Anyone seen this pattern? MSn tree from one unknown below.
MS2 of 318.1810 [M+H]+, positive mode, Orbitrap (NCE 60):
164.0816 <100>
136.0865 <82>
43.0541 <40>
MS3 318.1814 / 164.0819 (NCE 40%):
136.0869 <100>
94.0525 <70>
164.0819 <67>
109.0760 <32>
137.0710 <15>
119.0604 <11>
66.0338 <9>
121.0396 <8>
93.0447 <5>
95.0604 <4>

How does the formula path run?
C17H24N3O3+, minus C9H14O2 gives C8H10N3O+
Formula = C17H23N3O3
Smiles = CC(C)C(=O)Nc1cc(C(=O)N2CCOCC2C2CC2)ccn1
Name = N-[4-(3-cyclopropylmorpholine-4-carbonyl)pyridin-2-yl]-2-methylpropanamide
